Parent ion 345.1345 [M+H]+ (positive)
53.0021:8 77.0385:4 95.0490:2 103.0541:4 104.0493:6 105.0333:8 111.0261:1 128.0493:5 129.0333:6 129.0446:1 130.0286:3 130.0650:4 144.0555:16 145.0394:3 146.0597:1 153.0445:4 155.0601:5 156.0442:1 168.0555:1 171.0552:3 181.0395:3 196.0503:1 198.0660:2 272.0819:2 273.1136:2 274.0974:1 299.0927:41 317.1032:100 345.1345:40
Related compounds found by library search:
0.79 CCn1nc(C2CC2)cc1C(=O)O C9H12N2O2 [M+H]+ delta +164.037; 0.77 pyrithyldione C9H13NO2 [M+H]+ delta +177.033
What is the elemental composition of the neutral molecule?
C20H16N4O2
Looking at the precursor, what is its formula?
C20H17N4O2+
Determine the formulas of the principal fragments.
317.1032 C18H13N4O2+; 299.0927 C18H11N4O+; 53.0021 C3HO+
Which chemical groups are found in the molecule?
ester; benzene ring; pyrimidine
Give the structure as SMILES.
C(C)OC(=O)c1cnc2nc(-c3ccccc3)nn2c1-c1ccccc1
Which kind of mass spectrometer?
Orbitrap ID-X, MSn scans merged into one pseudo-MS2
CE:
merged NCE 20/40/45/60
